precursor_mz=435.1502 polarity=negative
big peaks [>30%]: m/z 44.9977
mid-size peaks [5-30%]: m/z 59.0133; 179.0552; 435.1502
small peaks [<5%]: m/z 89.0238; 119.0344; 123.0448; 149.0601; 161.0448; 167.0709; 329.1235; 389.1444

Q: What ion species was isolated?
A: [M+HCOO]-
Q: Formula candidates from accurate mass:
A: C23H28Cl2O (+0.7 ppm), C17H26O10 (-1.5 ppm), C10H25F2N8O2PS (-1.8 ppm), C19H29ClFO3P (-1.8 ppm); 61 CHNOPSFCl formulas within 5 ppm
Q: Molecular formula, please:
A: C17H26O10
Q: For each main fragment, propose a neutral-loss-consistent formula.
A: 389.1444 C17H25O10-, 179.0552 C6H11O6-, 149.0601 C9H9O2-, 59.0133 C2H3O2-, 44.9977 CHO2-
Q: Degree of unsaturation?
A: 5
Q: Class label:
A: Lipids and lipid-like molecules / Prenol lipids
Q: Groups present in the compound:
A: ester, alcohol, glycoside
Q: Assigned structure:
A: CC(=O)OC1(C)CCC2(O)C=COC(OC3OC(CO)C(O)C(O)C3O)C21
Q: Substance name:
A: reptoside
Q: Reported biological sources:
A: Ajuga reptans, Ajuga decumbens and others
Q: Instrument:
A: Orbitrap ID-X
Q: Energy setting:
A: NCE 20
